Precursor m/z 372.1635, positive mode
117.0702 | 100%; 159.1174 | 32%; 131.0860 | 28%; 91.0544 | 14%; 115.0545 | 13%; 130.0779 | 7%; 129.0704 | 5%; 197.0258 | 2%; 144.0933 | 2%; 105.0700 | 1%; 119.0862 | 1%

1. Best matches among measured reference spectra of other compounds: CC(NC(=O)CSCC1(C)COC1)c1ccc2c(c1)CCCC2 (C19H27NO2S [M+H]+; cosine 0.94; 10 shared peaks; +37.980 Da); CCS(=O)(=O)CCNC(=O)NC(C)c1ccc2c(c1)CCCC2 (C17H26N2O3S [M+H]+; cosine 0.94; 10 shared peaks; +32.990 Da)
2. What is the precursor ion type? [M+H]+
3. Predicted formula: C21H25NO3S
4. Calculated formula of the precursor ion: C21H26NO3S+
5. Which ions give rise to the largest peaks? 159.1174 C12H15+; 131.0860 C10H11+; 117.0702 C9H9+
6. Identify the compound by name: 3-methanesulfonyl-4-methyl-N-[1-(5,6,7,8-tetrahydronaphthalen-2-yl)ethyl]benzamide
7. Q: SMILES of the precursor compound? Cc1ccc(C(=O)NC(C)c2ccc3c(c2)CCCC3)cc1S(C)(=O)=O
8. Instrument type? Bruker timsTOF Pro 2
9. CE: 60 eV
10. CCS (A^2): 198.7
